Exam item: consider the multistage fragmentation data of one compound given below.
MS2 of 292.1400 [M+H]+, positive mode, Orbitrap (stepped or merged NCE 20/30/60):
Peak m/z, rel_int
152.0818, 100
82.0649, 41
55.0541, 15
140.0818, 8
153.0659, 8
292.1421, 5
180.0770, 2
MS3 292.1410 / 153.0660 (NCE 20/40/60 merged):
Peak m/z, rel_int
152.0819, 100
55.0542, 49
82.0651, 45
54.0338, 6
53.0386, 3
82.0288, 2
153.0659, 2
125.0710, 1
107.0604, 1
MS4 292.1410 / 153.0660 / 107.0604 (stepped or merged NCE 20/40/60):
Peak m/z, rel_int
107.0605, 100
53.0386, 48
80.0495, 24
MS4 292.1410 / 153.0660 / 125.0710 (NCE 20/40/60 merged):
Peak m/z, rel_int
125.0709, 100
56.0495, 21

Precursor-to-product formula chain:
C13H18N5O3+, minus C6H9N3O gives C7H9N2O2+, minus CH2O2 gives C6H7N2+
C13H18N5O3+, minus C6H9N3O gives C7H9N2O2+, minus CO gives C6H9N2O+
Best-fit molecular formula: C13H17N5O3
SMILES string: Cc1noc(C)c1NC(=O)Cn1nc2n(c1=O)CCCC2
